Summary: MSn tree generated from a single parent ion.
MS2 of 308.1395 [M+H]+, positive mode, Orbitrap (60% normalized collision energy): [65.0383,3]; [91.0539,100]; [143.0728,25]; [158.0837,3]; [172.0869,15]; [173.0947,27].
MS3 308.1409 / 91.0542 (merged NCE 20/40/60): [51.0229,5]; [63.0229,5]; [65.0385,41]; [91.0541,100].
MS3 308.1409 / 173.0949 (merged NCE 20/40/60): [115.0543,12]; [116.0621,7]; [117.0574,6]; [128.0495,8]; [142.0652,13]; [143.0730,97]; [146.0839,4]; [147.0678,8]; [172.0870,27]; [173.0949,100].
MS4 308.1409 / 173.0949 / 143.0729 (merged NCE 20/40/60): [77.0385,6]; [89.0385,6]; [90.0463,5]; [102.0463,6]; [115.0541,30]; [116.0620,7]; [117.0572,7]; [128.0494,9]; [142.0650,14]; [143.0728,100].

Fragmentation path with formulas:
C18H18N3O2+, minus C11H11N3O2 gives C7H7+
C18H18N3O2+, minus C8H7O2 gives C10H11N3+, minus H2N2 gives C10H9N+
Formula: C18H17N3O2
Smiles: Cc1cc(NNC(=O)OCc2ccccc2)c2ccccc2n1
